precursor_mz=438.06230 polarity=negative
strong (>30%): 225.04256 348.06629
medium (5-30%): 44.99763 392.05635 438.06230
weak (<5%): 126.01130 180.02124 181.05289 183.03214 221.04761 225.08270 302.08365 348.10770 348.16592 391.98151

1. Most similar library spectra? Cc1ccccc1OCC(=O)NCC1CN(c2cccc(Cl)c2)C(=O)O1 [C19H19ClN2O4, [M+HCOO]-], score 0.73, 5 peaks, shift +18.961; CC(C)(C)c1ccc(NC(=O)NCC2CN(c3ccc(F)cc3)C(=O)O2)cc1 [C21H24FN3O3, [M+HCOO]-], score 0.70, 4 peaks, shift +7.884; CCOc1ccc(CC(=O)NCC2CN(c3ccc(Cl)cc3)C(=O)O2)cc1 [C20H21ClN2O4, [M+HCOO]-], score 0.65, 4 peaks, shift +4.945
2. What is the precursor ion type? [M+HCOO]-
3. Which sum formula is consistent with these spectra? C18H17Cl2N3O3
4. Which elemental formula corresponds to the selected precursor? C19H18Cl2N3O5-
5. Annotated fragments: 392.05635 C18H16Cl2N3O3-; 348.06629 C17H16Cl2N3O-; 225.04256 C10H10ClN2O2-; 44.99763 CHO2-
6. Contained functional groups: urea; carbamate; benzene ring; aryl chloride
7. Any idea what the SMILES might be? O=C(NCc1ccc(Cl)cc1)NCC1CN(c2ccc(Cl)cc2)C(=O)O1
8. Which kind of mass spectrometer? Orbitrap ID-X
9. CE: NCE 15
